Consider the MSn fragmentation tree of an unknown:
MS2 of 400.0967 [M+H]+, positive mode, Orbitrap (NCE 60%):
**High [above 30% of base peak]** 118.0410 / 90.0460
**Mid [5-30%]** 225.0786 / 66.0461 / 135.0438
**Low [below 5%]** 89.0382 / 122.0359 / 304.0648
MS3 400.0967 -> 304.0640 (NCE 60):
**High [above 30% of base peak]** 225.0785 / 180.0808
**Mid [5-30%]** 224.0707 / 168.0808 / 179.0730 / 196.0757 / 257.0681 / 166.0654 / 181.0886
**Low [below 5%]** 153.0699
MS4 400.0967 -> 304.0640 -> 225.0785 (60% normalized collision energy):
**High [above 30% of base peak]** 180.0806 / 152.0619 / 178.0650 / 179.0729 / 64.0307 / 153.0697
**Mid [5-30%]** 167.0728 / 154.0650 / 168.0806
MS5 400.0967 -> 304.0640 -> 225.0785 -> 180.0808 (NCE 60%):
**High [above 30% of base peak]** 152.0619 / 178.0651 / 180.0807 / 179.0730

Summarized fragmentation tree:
C19H18N3O5S+ -(C4H4N2O)-> C15H14NO4S+ -(CH3O2S)-> C14H11NO2+ -(CHO2)-> C13H10N+
formula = C19H17N3O5S
name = 3-methanesulfonyl-5-{4-[(1H-pyrazol-1-yl)methyl]benzamido}benzoic acid
smiles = CS(=O)(=O)c1cc(NC(=O)c2ccc(Cn3cccn3)cc2)cc(C(=O)O)c1
